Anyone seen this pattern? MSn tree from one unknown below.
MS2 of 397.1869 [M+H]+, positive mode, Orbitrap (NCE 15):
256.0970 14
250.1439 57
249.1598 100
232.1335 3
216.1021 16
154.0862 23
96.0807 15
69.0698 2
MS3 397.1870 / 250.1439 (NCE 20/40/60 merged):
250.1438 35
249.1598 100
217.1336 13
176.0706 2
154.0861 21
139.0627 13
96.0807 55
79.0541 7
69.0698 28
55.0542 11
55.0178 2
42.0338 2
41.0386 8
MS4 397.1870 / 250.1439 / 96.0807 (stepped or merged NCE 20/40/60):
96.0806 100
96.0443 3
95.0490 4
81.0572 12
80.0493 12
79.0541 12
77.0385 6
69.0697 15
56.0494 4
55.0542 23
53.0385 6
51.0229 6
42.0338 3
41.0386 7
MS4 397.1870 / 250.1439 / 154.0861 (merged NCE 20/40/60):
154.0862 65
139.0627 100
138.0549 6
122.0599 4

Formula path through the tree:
C21H25N4O4+, minus C7H5N3O gives C14H20NO3+, minus C8H10O3 gives C6H10N+
C21H25N4O4+, minus C7H5N3O gives C14H20NO3+, minus C6H8O gives C8H12NO2+
{"formula": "C21H24N4O4", "smiles": "N(C(=O)CCCCCn1nnc2ccccc2c1=O)c1cc(OC)ccc1OC"}
